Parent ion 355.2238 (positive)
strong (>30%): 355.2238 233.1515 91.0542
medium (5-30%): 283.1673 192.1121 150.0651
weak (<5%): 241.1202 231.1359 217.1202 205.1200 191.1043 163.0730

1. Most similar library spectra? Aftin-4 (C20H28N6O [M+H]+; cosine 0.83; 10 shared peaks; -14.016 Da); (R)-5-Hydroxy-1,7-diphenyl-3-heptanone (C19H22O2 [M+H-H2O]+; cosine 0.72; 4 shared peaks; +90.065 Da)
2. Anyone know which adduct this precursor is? [M+H]+
3. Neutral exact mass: 354.2168
4. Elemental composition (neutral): C19H26N6O
5. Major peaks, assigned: 283.1673 C15H19N6+, 241.1202 C12H13N6+, 233.1515 C11H17N6+, 205.1200 C9H13N6+, 191.1043 C8H11N6+, 91.0542 C7H7+
6. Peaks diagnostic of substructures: 91.0542 = benzyl/tropylium
7. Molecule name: Ca2+ channel agonist 1
8. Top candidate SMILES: CCCn1cnc2c(NCc3ccccc3)nc(NC(CC)CO)nc21
9. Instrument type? Orbitrap ID-X
10. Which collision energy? stepped or merged NCE 20/45/60
